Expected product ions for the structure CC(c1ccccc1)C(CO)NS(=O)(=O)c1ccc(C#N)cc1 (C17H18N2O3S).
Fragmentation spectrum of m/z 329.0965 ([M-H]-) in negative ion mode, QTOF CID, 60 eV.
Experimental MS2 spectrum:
major, >30%: 102.0345 [C7H4N-]; 118.0304
moderate, 5-30%: 117.0461
minor, <5%: 90.0342; 165.9966 [C7H4NO2S-]
CCS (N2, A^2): 173.8
